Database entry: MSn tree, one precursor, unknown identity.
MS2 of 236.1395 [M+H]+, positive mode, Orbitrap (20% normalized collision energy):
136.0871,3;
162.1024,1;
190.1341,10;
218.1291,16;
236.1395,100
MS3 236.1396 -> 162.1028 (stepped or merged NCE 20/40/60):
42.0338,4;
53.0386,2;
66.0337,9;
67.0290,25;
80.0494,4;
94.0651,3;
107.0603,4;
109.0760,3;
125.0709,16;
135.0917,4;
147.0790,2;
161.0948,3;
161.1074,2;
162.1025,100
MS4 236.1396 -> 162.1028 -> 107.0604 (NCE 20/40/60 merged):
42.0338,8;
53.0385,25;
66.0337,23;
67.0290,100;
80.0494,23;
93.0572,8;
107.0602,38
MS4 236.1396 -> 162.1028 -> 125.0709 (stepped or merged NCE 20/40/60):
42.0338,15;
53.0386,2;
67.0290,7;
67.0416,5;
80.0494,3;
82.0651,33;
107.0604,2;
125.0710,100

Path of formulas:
C12H18N3O2+ -(C3H6O2)-> C9H12N3+ -(C3H5N)-> C6H7N2+
{"formula": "C12H17N3O2", "smiles": "Cc1cc(C)nc(N2CCC(C(=O)O)CC2)n1", "name": "1-(4,6-dimethylpyrimidin-2-yl)piperidine-4-carboxylic acid"}
